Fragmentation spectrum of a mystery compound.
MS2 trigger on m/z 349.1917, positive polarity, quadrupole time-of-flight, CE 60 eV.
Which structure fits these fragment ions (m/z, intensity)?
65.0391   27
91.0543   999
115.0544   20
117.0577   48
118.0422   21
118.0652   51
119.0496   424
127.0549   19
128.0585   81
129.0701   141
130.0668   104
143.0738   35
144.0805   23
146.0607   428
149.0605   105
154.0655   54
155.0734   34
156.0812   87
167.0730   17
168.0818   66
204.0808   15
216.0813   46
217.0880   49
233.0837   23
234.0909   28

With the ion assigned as [M+H]+, the free molecule has mass 349.1917 - 1.0073 = 348.1844.
Q: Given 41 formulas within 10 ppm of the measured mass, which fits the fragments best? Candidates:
C19H25FN2O3 -1.4 ppm, 96%
C22H24N2O2 +1.9 ppm, 100%
C19H28N2O2S -7.8 ppm, 95%
Given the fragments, C22H24N2O2 is the most plausible formula (+1.9 ppm; RDBE 12).
The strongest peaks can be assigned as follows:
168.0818 C12H10N+, loss of C10H15NO2
156.0812 C11H10N+, loss of C11H15NO2
154.0655 C11H8N+, loss of C11H17NO2
149.0605 C9H9O2+, loss of C13H16N2
146.0607 C9H8NO+, loss of C13H17NO
130.0668 C9H8N+, loss of C13H17NO2
129.0701 C10H9+, loss of C12H16N2O2
119.0496 C8H7O+, loss of C14H18N2O
91.0543 C7H7+, loss of C15H18N2O2; benzyl/tropylium
Fragmentation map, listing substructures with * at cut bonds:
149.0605 *C(=O)c1ccccc1COC
130.0668 *C(*)c1cc2ccccc2[nH]1
119.0496 *c1ccccc1COC
91.0543 *Cc1ccccc1*
Structure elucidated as COCc1ccccc1C(=O)N1CCC(c2cc3ccccc3[nH]2)CC1; its formula is C22H24N2O2.
